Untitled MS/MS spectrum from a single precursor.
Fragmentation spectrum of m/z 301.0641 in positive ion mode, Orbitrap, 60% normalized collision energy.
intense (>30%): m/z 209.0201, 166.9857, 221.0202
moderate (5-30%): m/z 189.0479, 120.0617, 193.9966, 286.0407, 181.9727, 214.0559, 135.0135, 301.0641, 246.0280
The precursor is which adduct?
[M+H]+
Predicted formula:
C13H14F2N2S2
Structure, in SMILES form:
CSc1cccc2sc(N3CCC(F)(F)CC3)nc12
